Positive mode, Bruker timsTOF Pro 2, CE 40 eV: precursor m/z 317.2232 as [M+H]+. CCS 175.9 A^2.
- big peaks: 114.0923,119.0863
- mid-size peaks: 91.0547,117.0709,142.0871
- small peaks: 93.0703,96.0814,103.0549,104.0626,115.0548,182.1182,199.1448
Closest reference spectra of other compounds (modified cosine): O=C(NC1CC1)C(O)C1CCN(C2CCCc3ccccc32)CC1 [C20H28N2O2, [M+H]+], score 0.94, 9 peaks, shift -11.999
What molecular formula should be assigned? C19H28N2O2
Which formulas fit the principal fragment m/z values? 142.0871 C7H12NO2+; 119.0863 C9H11+; 114.0923 C6H12NO+
Detected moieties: amide, alcohol, tertiary amine, benzene ring, piperidine
Structure, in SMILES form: Cc1ccccc1C(C)N1CCC(C(O)C(=O)NC2CC2)CC1
